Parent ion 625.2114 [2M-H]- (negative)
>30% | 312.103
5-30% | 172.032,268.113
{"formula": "C13H19N3O4S", "instrument": "Bruker timsTOF Pro 2", "collision_energy": "40 eV", "ccs": "237.0"}
